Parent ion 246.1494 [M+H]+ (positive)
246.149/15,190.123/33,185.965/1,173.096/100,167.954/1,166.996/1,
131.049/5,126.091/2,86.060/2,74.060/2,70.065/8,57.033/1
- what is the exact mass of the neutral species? 245.1416
- Formula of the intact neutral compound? C15H19NO2
- Which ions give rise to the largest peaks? 190.123 C12H16NO+, 173.096 C12H13O+, 70.065 C4H8N+
- Assigned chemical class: Organoheterocyclic compounds > Coumarans
- Tentative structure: c12cccc(C3CC3CNC(=O)CC)c1CCO2
- Can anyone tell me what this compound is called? Tasimelteon
- Instrument: Orbitrap ID-X
- Energy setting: NCE 15
